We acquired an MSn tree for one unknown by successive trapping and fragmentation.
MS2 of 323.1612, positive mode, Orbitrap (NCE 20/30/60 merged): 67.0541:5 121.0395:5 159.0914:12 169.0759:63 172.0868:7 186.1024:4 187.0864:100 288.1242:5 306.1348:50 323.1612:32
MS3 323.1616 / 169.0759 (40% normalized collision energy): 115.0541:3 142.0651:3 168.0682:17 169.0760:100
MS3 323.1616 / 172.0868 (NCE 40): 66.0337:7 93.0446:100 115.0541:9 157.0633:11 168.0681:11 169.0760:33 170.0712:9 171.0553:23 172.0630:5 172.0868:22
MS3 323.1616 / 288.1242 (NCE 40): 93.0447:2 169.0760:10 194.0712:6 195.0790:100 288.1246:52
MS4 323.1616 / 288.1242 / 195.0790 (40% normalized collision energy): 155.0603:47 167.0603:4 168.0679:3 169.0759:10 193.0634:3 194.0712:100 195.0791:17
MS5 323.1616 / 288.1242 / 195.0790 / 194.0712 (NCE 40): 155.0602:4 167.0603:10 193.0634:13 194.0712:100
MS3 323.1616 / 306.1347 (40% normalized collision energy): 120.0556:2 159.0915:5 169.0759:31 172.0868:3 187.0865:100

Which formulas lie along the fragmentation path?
C17H19N6O+, minus C6H10N4O gives C11H9N2+
C17H19N6O+, minus C7H9N3O gives C10H10N3+
C17H19N6O+, minus H5NO gives C17H14N5+
C17H19N6O+, minus H3N gives C17H16N5O+
Which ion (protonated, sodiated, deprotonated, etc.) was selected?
[M+H]+
Identify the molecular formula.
C17H18N6O
Structure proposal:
NC(=O)c1cnccc1N1CCC(c2nnc3ccccn23)CC1
